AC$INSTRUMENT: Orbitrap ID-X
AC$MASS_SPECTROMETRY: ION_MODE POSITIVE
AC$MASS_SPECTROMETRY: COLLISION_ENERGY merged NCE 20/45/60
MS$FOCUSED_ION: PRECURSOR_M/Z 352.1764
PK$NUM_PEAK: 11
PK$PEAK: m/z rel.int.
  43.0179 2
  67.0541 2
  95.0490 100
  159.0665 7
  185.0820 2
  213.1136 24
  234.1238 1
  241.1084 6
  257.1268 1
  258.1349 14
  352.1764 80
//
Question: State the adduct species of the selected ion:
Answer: [M+H]+
Question: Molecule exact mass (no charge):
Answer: 351.1695
Question: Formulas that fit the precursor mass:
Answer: C19H21N5O2 (-1.1 ppm), C16H27F2NO3S (+3.3 ppm), C14H24F3N5S (-3.8 ppm); 19 CHNOPSFCl formulas within 5 ppm
Question: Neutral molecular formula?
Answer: C19H21N5O2
Question: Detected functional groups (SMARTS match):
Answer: amide, pyridine, piperidine, furan
Question: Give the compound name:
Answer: N-[(5-METHYLFURAN-2-YL)METHYL]-1-{PYRIDO[2,3-B]PYRAZIN-7-YL}PIPERIDINE-4-CARBOXAMIDE
Question: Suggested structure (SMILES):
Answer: c1cnc2cc(N3CCC(C(=O)NCc4ccc(C)o4)CC3)cnc2n1
